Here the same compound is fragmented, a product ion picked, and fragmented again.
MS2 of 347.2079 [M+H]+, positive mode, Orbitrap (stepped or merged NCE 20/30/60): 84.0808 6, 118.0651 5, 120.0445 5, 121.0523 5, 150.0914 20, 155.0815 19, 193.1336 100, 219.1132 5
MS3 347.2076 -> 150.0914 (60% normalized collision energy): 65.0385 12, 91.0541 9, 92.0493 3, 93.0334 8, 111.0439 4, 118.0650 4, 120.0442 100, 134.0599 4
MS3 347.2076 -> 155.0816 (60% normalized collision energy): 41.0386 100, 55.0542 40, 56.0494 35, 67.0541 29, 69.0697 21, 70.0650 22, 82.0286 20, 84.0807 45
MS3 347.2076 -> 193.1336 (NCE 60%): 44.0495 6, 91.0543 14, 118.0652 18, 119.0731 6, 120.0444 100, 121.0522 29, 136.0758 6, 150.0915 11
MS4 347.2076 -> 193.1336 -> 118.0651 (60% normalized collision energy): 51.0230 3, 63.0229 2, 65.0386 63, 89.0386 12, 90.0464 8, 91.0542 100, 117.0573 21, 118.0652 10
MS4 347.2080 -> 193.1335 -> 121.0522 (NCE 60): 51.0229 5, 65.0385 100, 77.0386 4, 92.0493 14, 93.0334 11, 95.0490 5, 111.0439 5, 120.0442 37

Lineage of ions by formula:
C18H27N4O3+ -(C9H15N3O2)-> C9H12NO+
C18H27N4O3+ -(C11H16N2O)-> C7H11N2O2+
C18H27N4O3+ -(C7H10N2O2)-> C11H17N2O+ -(C3H9NO)-> C8H8N+
C18H27N4O3+ -(C7H10N2O2)-> C11H17N2O+ -(C4H10N)-> C7H7NO+
FORMULA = C18H26N4O3
SMILES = COc1ccccc1N1CCN(C(=O)NC2CCCCNC2=O)CC1
